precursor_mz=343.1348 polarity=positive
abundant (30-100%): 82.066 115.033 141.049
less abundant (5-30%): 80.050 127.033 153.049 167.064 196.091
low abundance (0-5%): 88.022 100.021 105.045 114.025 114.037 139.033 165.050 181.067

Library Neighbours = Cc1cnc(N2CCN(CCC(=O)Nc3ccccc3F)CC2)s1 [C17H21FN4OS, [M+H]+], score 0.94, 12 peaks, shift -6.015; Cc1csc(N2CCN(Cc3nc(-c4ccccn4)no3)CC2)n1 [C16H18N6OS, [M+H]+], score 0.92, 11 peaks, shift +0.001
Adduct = [M+H]+
Candidate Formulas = C15H23ClN4OS (-1.7 ppm), C15H29Cl2O2P (-2.0 ppm), C16H18N6OS (+3.6 ppm); 72 CHNOPSFCl formulas within 10 ppm
Formula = C16H18N6OS
Smiles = Cc1csc(N2CCN(Cc3nc(-c4cccnc4)no3)CC2)n1
Instrument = Bruker timsTOF Pro 2
Collision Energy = 40 eV
